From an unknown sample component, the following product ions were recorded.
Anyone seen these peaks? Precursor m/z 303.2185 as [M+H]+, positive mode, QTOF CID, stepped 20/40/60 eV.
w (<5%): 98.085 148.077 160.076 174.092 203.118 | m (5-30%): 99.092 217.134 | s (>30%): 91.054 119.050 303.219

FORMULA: C17H26N4O
SMILES: N1(Cc2cccc(C(=O)N3CCC(N)C3)c2)CCN(C)CC1
